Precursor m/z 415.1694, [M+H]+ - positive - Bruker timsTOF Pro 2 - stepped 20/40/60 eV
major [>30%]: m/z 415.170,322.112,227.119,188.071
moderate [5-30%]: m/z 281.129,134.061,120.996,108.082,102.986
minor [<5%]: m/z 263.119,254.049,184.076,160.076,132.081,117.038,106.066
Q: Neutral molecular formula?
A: C22H26N2O4S
Q: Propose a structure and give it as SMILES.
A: Cc1ccc(C(=O)Nc2ccccc2)cc1NC(=O)CCS(=O)(=O)C1CCCC1
